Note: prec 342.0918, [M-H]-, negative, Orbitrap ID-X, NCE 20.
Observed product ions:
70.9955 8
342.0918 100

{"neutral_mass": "343.0991", "precursor_ion": "C17H16N3O3S-", "formula": "C17H17N3O3S", "rdbe": "11", "groups": "amide; benzene ring; thiophene; pyrimidine", "name": "3-benzyl-N,N,5-trimethyl-2,4-dioxo-1,2,3,4-tetrahydrothieno[2,3-d]pyrimidine-6-carboxamide", "smiles": "Cc1c(C(=O)N(C)C)sc2[nH]c(=O)n(Cc3ccccc3)c(=O)c12"}
